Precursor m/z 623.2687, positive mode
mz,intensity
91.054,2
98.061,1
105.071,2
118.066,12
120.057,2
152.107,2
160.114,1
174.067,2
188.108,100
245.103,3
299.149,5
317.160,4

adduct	[2M+H]+
neutral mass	311.1304
formula	C14H21N3O3S
fragments	188.108 C12H14NO+, 118.066 C8H8N+
groups	lactam, sulfonamide, benzene ring
smiles	CCNS(=O)(=O)NCc1ccc(CN2CCCC2=O)cc1
instrument	Bruker timsTOF Pro 2
collision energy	60 eV
ccs	233.4
